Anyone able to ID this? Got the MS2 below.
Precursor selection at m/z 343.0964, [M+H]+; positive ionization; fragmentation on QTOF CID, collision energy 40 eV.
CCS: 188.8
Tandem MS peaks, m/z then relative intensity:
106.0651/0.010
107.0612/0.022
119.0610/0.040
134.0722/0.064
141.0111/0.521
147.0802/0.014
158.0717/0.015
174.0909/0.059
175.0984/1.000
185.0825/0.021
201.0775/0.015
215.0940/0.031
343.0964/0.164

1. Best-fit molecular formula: C17H15ClN4O2
2. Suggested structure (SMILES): Cc1nc(-c2cccc(NC(=O)Cc3ccc(O)cc3Cl)c2)n[nH]1
